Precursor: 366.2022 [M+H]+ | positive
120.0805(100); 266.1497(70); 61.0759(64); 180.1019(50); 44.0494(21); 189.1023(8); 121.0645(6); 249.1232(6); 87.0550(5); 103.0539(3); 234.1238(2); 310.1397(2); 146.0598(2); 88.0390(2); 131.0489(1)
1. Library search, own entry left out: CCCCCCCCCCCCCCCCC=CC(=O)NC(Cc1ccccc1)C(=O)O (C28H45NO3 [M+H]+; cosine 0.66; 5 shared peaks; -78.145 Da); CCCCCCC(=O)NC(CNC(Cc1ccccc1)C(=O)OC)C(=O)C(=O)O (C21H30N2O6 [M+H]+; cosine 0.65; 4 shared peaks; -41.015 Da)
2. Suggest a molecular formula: C18H27N3O5
3. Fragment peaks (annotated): 266.1497 C13H20N3O3+, 249.1232 C13H17N2O3+, 189.1023 C11H13N2O+, 180.1019 C10H14NO2+, 121.0645 C8H9O+, 120.0805 C8H10N+, 61.0759 C2H9N2+, 44.0494 C2H6N+
4. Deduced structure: COC(=O)C(Cc1ccccc1)NC(=O)NCCNC(=O)OC(C)(C)C
5. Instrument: Orbitrap ID-X
6. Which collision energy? NCE 15/20/60 merged
